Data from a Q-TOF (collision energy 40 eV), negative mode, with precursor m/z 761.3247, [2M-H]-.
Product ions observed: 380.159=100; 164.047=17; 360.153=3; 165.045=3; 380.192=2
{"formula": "C19H22F3N3O2", "smiles": "Cc1cc(C)c(CC(C(=O)Nc2cc(C(N)=O)n(C)c2)C(F)(F)F)c(C)c1"}
